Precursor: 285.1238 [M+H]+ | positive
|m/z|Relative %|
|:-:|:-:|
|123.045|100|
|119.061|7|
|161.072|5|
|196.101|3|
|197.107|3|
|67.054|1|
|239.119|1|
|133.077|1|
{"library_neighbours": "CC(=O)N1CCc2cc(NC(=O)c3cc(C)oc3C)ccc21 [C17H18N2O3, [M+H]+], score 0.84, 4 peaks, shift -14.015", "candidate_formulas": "C16H16N2O3 (+1.5 ppm), C8H20N4O5S (+3.8 ppm), C10H21ClN2O5 (+9.2 ppm); 32 CHNOPSFCl formulas within 10 ppm", "formula": "C16H16N2O3", "fragments": "161.072 C9H9N2O+; 123.045 C7H7O2+; 119.061 C7H7N2+", "smiles": "Cc1cc(C)c(C(=O)N2c3ccccc3NC(=O)C2C)o1", "instrument": "Bruker timsTOF Pro 2", "collision_energy": "40 eV", "ccs": "163.6"}
